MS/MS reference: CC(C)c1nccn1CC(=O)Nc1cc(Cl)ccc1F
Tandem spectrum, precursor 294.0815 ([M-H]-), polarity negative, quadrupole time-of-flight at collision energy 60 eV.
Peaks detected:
strong (>30%): 94.0537 109.0775 151.9907
medium (5-30%): 107.0614 116.0136 132.0568 144.0018 166.0062
